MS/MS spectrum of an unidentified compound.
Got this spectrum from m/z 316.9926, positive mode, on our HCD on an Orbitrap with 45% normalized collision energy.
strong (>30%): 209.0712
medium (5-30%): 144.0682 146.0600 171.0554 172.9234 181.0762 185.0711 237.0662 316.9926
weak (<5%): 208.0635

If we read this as [M+H]+, the neutral should be 316.9926 - 1.0073 = 315.9853 Da.
The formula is C14H9BrN2O2 (+1.8 ppm, RDBE 11).
Main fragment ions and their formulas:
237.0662 C14H9N2O2+, loss of hydrogen bromide (BrH)
209.0712 C13H9N2O+, loss of CHBrO
172.9234 C5H2BrO2+, loss of C9H8N2
171.0554 C10H7N2O+, loss of C4H3BrO
144.0682 C9H8N2+, loss of C5H2BrO2
Annotation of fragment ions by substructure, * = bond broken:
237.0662 *c1ccc(C(=O)Nc2cccc3ncccc23)o1
172.9234 *C(=O)c1ccc(Br)o1
171.0554 *C(=O)Nc1cccc2ncccc12
144.0682 *Nc1cccc2ncccc12
Identified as O=C(Nc1cccc2ncccc12)c1ccc(Br)o1 (molecular formula C14H9BrN2O2).
